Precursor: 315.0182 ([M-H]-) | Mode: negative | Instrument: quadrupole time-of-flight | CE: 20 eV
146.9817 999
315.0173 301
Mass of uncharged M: 316.0249. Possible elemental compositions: C15H15Cl2FS (-0.2 ppm), C8H9ClN8O2S (-0.9 ppm), C13H11ClF2N2OS (+1.9 ppm), C13H14ClO5P (-4.0 ppm), C8H11F2N2O7P (-5.4 ppm); 89 CHNOPSFCl formulas within 10 ppm. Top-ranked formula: C13H11ClF2N2OS. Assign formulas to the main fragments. 146.9817 C6H2ClF2-. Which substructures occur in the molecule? amide; benzene ring; thiazole; aryl fluoride; aryl chloride. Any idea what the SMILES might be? CC(C)(NC(=O)c1ccc(F)c(Cl)c1F)c1nccs1.
